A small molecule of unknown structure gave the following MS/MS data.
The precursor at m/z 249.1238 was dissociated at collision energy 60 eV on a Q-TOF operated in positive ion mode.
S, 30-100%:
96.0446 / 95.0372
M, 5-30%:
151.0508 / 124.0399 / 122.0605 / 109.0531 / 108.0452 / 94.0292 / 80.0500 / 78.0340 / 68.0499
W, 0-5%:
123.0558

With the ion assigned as [M+H]+, the free molecule has mass 249.1238 - 1.0073 = 248.1165.
11 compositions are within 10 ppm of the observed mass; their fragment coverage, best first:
C13H16N2O3 +1.7 ppm, 100%
C7H17N6O2P +5.9 ppm, 95%
C8H17ClN6O +5.2 ppm, 80%
C10H17FN2O4 -2.9 ppm, 68%
C11H13FN6 -8.3 ppm, 9%
Of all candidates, C13H16N2O3 explains the product ions best (+1.7 ppm, RDBE 7).
How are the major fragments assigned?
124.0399 C6H6NO2+, loss of C7H11NO
109.0531 C6H7NO+, loss of C7H10NO2
96.0446 C5H6NO+, loss of C8H11NO2
95.0372 C5H5NO+, loss of C8H12NO2
94.0292 C5H4NO+, loss of C8H13NO2
Output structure C=CCOC1CCN(C(=O)c2cncc(O)c2)C1, formula C13H16N2O3.
